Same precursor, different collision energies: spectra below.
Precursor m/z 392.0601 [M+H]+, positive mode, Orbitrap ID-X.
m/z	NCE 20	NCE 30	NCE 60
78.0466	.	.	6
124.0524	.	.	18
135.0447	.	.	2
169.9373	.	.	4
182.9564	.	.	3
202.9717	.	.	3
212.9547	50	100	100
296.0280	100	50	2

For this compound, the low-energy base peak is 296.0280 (C13H15BrNO2+) and the high-energy base peak is 212.9547 (C8H6BrO2+).
What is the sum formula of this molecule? C17H18BrN3O3
Which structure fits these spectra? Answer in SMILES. COc1ccc(Br)c(C(=O)N2CCCC(Oc3ccncn3)C2)c1
